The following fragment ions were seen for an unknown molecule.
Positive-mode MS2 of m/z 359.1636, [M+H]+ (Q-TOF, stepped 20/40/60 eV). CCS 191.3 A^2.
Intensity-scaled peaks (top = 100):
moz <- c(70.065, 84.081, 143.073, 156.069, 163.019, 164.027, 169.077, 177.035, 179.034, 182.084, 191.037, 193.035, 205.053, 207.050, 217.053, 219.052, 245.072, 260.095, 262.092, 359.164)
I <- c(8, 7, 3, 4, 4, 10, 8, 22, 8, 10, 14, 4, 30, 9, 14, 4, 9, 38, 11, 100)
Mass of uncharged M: 358.1560
State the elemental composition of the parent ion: C19H24ClN4O+
Main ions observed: 260.095 C14H15ClN3+, 217.053 C12H10ClN2+, 205.053 C11H10ClN2+, 191.037 C10H8ClN2+, 164.027 C9H7ClN+
Suggest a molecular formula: C19H23ClN4O
Compute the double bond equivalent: 10
Tentative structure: O=C(CN1CCN(c2ccnc3cc(Cl)ccc23)CC1)N1CCCC1
